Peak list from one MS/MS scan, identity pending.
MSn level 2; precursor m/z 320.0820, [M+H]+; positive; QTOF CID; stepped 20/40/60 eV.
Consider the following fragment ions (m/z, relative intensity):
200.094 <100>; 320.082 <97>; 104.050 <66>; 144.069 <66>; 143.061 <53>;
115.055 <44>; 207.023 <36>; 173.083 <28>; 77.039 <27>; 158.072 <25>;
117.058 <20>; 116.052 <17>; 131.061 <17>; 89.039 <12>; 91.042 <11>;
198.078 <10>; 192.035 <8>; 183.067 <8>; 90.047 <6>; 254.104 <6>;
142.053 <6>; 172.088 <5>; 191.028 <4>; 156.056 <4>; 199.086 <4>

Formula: C13H13N5O3S
Smiles: c1nn(-c2ccccc2)cc1S(=O)(=O)Nc1noc(CC)n1
